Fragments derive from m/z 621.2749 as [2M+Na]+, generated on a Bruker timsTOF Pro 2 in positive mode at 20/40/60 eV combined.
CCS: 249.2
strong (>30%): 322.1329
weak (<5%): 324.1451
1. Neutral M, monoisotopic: 299.1434
2. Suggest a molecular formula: C17H18FN3O
